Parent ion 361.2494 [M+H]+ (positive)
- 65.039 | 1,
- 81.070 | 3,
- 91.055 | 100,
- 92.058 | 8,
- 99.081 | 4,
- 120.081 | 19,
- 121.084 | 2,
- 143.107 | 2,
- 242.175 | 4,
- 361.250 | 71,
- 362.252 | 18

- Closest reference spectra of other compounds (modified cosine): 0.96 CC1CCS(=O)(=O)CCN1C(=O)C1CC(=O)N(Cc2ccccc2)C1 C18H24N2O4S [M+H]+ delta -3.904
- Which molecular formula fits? C21H32N2O3
- Give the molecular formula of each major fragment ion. 242.175 C13H24NO3+, 120.081 C8H10N+, 99.081 C6H11O+, 91.055 C7H7+
- Unsaturation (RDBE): 7
- What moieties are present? amide, tertiary amine, benzene ring
- 2D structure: CC(OCC1CCCCO1)C(=O)NCC1(C)CN(Cc2ccccc2)C1
- Instrument: Bruker timsTOF Pro 2
- Energy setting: stepped 20/40/60 eV
- Collision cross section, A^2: 185.3
